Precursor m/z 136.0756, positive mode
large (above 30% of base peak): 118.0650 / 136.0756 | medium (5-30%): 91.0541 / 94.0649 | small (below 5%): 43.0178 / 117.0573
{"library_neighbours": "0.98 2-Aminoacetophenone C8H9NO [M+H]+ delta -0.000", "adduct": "[M+H]+", "formula": "C8H9NO", "fragments": "118.0650 C8H8N+, 94.0649 C6H8N+, 91.0541 C7H7+, 43.0178 C2H3O+", "groups": "ketone; aniline nitrogen; benzene ring", "name": "2'-Aminoacetophenone", "smiles": "CC(=O)c1ccccc1N", "reported_from": "Vitis vinifera, Castanopsis cuspidata", "instrument": "Orbitrap ID-X", "collision_energy": "NCE 20%"}
